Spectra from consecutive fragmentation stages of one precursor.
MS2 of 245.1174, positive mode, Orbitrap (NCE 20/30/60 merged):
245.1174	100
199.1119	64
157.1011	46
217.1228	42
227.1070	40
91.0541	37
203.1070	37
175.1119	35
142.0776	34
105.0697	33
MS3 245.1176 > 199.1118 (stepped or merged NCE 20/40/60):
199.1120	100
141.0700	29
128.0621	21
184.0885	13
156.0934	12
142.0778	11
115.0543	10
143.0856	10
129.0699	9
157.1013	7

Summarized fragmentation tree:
C15H17O3+ -(CH2O2)-> C14H15O+
1. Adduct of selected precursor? [M+H-H2O]+
2. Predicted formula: C15H18O4
3. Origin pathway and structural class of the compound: Terpenoids; Sesquiterpenoids; Guaiane sesquiterpenoids
4. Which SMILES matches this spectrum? C=C1C(=O)OC2C1CCC(C)=C1CCC(=O)OC12C
5. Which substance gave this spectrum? Psilostachyin B
6. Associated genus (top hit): Ambrosia
